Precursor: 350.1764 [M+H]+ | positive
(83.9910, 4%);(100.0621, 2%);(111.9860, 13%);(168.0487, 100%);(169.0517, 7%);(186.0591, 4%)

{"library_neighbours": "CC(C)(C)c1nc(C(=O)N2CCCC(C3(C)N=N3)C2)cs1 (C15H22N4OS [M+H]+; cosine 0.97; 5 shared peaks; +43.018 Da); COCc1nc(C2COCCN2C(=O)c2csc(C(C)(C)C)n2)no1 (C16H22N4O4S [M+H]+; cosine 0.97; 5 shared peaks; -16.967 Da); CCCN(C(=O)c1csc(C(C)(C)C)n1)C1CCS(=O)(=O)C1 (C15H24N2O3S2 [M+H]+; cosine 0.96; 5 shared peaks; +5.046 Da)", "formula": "C15H23N7OS", "rdbe": "8", "smiles": "n1c(C(=O)N2CCC(Nc3nc(N)n[nH]3)CC2)csc1C(C)(C)C", "instrument": "Bruker timsTOF Pro 2", "collision_energy": "60 eV", "ccs": "180.5"}
